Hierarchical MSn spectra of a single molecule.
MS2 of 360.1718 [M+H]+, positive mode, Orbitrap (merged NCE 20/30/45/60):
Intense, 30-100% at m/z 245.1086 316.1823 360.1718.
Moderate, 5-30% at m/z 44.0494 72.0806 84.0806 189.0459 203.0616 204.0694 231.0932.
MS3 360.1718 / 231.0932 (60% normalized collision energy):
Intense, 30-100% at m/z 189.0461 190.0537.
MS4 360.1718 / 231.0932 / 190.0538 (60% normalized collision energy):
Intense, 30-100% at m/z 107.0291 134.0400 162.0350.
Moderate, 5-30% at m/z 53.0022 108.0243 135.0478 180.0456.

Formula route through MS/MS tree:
C19H23FN3O3+, minus C6H11NO2 gives C13H12FN2O+, minus C3H5 gives C10H7FN2O+
FORMULA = C19H22FN3O3
CLASS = Organoheterocyclic compounds > Quinolines and derivatives > Quinoline carboxylic acids
SMILES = CCN1CCN(c2cc3c(cc2F)c(=O)c(C(=O)O)cn3C2CC2)CC1
NAME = Enrofloxacin
